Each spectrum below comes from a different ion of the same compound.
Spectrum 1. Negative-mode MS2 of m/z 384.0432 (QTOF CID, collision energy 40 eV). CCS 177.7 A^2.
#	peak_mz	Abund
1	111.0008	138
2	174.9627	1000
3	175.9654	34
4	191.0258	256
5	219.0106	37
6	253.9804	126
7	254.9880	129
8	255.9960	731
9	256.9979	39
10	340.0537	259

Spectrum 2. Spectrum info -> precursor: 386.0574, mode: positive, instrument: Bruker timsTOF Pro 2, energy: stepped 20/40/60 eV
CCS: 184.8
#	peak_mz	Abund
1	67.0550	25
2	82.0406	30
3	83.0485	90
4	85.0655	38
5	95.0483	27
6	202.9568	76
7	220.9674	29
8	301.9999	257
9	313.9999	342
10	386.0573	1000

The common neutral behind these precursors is 385.0505 from 384.0432 as [M-H]-; 385.0501 from 386.0574 as [M+H]+.
Question: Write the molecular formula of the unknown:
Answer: C15H16ClN3O5S
Question: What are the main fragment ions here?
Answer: from the [M+H]+ precursor, 313.9999 C11H9ClN3O4S+, 301.9999 C10H9ClN3O4S+, 202.9568 C7H4ClO3S+, 85.0655 C5H9O+, 83.0485 C5H7O+
Question: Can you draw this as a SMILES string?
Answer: O=C(O)c1ccc(S(=O)(=O)Nc2ccn(C3CCOCC3)n2)c(Cl)c1
